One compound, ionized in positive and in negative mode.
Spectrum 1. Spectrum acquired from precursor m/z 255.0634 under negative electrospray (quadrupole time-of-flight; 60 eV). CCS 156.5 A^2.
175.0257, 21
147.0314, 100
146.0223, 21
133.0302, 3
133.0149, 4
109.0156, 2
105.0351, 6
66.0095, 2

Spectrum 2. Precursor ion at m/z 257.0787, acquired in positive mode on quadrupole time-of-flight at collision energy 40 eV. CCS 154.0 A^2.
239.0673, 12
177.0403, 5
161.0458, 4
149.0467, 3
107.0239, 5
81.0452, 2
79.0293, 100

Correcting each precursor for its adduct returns 256.0707 from 255.0634 as [M-H]-; 256.0714 from 257.0787 as [M+H]+.
- So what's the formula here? C11H8N6O2
- Fragmentation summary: from the [M-H]- precursor, 175.0257 C7H3N4O2-; 147.0314 C6H3N4O-
- Connectivity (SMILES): O=C(Nc1nnc(-c2ccco2)[nH]1)c1cnccn1
